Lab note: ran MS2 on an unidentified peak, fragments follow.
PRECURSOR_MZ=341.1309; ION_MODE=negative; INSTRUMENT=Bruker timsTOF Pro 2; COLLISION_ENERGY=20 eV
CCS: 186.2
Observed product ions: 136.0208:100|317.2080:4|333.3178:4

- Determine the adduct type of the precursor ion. [M-H]-
- neutral_monoisotopic_mass: 342.1380
- Which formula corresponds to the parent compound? C19H19FN2O3
- Substructure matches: amide, phenol, benzene ring, aryl fluoride
- Give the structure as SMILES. CC(C)(Cc1ccc(O)cc1)C(=O)NCc1noc2ccc(F)cc12
